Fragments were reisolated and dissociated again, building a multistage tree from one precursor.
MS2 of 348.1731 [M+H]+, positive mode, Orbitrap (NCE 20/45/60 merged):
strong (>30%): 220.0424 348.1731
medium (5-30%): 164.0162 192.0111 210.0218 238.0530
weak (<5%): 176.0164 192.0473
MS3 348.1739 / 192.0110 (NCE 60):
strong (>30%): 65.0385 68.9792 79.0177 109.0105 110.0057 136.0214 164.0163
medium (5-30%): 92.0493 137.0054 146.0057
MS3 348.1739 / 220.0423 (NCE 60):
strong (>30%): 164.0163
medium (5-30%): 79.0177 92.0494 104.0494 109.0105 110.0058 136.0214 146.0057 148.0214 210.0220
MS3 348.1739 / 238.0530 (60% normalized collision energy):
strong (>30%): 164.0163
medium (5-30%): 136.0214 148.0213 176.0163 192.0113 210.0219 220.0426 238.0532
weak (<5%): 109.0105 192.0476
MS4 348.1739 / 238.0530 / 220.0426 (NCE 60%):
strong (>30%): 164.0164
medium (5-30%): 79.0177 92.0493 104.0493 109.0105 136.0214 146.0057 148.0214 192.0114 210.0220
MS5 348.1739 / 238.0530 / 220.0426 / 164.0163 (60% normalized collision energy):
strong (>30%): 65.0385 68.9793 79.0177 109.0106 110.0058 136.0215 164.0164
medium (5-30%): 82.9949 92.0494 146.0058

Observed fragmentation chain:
C18H26N3O2S+, minus C9H20N2 gives C9H6NO2S+
C18H26N3O2S+, minus C7H16N2 gives C11H10NO2S+
- Molecular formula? C18H25N3O2S
- Report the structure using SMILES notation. CCn1ccc2sc(C)c(C(=O)N3CCN(C(C)C)CC3)c2c1=O
- Compound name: 5-ETHYL-2-METHYL-3-[4-(PROPAN-2-YL)PIPERAZINE-1-CARBONYL]-4H,5H-THIENO[3,2-C]PYRIDIN-4-ONE
